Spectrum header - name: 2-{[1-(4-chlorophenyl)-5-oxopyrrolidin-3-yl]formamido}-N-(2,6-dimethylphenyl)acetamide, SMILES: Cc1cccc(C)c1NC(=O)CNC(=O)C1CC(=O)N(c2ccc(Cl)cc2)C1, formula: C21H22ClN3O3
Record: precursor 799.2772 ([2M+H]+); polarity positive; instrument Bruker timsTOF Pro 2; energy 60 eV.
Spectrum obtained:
| m/z | rel. int. | ion |
|---|---|---|
| 122.0968 | 100 | C8H12N+ |
| 140.0247 | 26 |  |
| 194.0347 | 13 |  |
| 112.0421 | 10 |  |
| 79.0529 | 10 | C6H7+ |
| 252.0562 | 9 |  |
| 279.0534 | 8 | C13H12ClN2O3+ |
| 261.1233 | 7 | C14H17N2O3+ |
| 142.0158 | 7 |  |
| 140.0277 | 5 | C7H7ClN+ |
CCS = 266.0
